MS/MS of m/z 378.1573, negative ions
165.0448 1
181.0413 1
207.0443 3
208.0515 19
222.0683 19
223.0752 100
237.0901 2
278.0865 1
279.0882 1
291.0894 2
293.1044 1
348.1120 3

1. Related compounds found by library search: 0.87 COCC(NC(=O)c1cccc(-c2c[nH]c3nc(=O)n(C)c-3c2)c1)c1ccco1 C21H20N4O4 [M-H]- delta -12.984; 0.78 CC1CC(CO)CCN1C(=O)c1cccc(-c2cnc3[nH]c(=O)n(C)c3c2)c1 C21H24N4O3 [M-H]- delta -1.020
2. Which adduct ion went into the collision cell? [M-H]-
3. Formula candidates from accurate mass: C20H21N5O3 (+0.4 ppm), C17H27F2NO4S (+4.5 ppm), C19H26ClN3O3 (-4.5 ppm), C12H22FN7O6 (+8.0 ppm), C11H24F3N5O6 (-8.7 ppm); 76 CHNOPSFCl formulas within 10 ppm
4. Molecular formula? C20H21N5O3
5. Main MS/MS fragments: 348.1120 C18H14N5O3-, 222.0683 C13H8N3O-, 208.0515 C12H6N3O-
6. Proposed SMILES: O=C(c1cccc(-c2cnc3[nH]c(=O)n(C)c3c2)c1)N1CCNC(=O)C1CC
7. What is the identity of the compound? 3-ethyl-4-(3-{1-methyl-2-oxo-1H,2H,3H-imidazo[4,5-b]pyridin-6-yl}benzoyl)piperazin-2-one
8. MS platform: Bruker timsTOF Pro 2
9. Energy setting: 60 eV
10. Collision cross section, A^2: 202.9
